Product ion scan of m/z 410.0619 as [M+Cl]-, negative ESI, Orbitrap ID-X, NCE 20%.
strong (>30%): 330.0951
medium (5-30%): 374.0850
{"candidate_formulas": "C14H21N3O5S2 (+0.6 ppm), C8H18ClF4N5O5 (-2.0 ppm), C9H22ClN7O3S2 (+2.9 ppm), C15H14FN7O2S (+3.0 ppm), C13H26ClNO5S2 (-4.2 ppm); 63 CHNOPSFCl formulas within 5 ppm", "formula": "C14H21N3O5S2", "fragments": "374.0850 C14H20N3O5S2-, 330.0951 C13H20N3O3S2-", "smiles": "CCNC(=O)CN1CCN(S(=O)(=O)c2cc(C(=O)O)sc2C)CC1"}
